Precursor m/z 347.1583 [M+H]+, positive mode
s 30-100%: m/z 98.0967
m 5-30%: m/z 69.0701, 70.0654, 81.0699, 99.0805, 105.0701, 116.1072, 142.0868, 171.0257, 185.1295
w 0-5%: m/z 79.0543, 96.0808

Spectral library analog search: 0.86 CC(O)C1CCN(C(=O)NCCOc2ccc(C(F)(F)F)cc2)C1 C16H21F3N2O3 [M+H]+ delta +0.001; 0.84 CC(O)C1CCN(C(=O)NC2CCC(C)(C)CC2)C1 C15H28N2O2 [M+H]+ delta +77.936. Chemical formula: C16H21F3N2O3. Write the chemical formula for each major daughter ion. 185.1295 C9H17N2O2+; 142.0868 C7H12NO2+; 116.1072 C6H14NO+; 99.0805 C6H11O+; 98.0967 C6H12N+; 81.0699 C6H9+; 70.0654 C4H8N+; 69.0701 C5H9+. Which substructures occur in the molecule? alcohol, urea, benzene ring, pyrrolidine, trifluoromethyl. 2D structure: CC(O)C1CCN(C(=O)NCCOc2cccc(C(F)(F)F)c2)C1. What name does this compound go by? 3-(1-hydroxyethyl)-N-{2-[3-(trifluoromethyl)phenoxy]ethyl}pyrrolidine-1-carboxamide. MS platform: Bruker timsTOF Pro 2. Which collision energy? 40 eV. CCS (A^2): 182.2.
